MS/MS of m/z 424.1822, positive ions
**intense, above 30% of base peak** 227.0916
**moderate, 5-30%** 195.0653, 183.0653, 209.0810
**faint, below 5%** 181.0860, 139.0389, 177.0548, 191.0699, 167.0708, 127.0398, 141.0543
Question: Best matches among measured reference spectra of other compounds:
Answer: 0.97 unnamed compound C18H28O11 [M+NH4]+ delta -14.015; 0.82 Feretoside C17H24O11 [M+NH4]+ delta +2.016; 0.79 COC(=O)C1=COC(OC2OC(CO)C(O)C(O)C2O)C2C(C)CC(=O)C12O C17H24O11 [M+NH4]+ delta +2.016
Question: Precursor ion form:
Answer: [M+NH4]+
Question: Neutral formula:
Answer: C17H26O11
Question: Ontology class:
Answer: Carbohydrates and carbohydrate conjugates
Question: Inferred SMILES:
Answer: OC1C(OC2OC=C(C(=O)OC)C3CC(O)OC(C)C23)OC(CO)C(O)C1O
Question: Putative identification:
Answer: Morroniside
Question: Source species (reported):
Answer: Lonicera tatarica, Lonicera japonica, among others
Question: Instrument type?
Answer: Orbitrap ID-X
Question: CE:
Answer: 15% (normalized)
